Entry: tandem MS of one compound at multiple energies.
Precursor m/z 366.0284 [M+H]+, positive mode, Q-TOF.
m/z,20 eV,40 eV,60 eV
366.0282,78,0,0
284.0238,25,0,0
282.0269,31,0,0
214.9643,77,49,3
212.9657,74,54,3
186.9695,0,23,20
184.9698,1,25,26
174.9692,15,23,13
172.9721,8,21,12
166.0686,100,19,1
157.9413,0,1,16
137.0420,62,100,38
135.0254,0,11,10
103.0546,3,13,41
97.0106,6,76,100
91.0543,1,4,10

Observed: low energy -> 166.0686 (C9H12NS+) base peak; high energy -> 97.0106 (C5H5S+) base peak.
fragments	212.9657 C7H6BrN2O+, 184.9698 C6H6BrN2+, 172.9721 C5H6BrN2+, 166.0686 C9H12NS+, 137.0420 C8H9S+, 135.0254 C8H7S+, 97.0106 C5H5S+
formula	C15H16BrN3OS
smiles	O=C(CN1CCCC1c1cccs1)Nc1ccc(Br)cn1
name	N-(5-bromopyridin-2-yl)-2-[2-(thiophen-2-yl)pyrrolidin-1-yl]acetamide
